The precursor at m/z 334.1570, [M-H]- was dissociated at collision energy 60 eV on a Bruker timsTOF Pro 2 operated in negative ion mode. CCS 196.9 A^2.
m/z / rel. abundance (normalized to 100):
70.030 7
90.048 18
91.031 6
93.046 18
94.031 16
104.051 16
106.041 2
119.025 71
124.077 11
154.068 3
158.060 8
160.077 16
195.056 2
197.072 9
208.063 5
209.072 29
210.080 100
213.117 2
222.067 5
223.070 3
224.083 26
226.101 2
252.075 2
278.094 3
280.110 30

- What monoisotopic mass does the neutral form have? 335.1634
- Which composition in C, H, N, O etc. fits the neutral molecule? C20H21N3O2
- How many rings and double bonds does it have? 12
- Annotation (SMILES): O=C(Nc1ccncc1)c1ccc(CNC(=O)C2CC=CCC2)cc1
- Common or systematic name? 4-{[(cyclohex-3-en-1-yl)formamido]methyl}-N-(pyridin-4-yl)benzamide
